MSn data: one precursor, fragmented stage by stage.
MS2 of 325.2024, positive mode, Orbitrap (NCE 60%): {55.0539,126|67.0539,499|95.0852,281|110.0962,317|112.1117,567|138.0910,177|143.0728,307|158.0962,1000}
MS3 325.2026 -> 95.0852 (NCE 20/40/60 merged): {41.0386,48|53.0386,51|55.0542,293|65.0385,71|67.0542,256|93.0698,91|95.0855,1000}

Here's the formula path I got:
C19H25N4O+ -(C12H14N4O)-> C7H11+
1. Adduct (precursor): [M+H-H2O]+
2. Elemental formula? C19H26N4O2
3. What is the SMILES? Cc1ccc(-n2nnc(CC(=O)N3CCCC3C(C)(C)O)c2C)cc1
